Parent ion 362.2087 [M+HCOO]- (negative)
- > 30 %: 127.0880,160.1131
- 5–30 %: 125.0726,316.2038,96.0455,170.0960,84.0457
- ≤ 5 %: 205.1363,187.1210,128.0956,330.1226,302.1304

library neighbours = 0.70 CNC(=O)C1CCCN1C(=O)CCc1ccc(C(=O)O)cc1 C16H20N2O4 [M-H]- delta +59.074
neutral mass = 317.2103
candidate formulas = C18H27N3O2 (+0.5 ppm), C11H24FN9O (+5.4 ppm), C16H26F3N3 (+8.2 ppm); 11 CHNOPSFCl formulas within 10 ppm
formula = C18H27N3O2
smiles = CC(C)Cc1ccccc1CNC(=O)NC1CCC(=O)N(C)C1
name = 1-(1-methyl-6-oxopiperidin-3-yl)-3-{[2-(2-methylpropyl)phenyl]methyl}urea
instrument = Bruker timsTOF Pro 2
collision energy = 40 eV
ccs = 195.4
